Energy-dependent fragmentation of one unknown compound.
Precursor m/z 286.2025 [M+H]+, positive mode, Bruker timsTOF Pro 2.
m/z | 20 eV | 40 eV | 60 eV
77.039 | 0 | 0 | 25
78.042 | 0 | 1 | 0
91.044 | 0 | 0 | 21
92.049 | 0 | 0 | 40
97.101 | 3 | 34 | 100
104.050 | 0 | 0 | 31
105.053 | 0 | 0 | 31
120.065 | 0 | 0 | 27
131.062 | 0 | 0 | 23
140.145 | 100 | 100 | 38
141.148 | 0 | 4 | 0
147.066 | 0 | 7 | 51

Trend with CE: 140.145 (C9H18N+) dominant early, 97.101 (C7H13+) dominant late.
Assign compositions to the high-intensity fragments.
147.066 C7H7N4+; 140.145 C9H18N+; 97.101 C7H13+; 77.039 C6H5+
Suggest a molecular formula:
C16H23N5
Elucidated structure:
C1CCCC(N(C)Cc2nnnn2-c2ccccc2)CC1
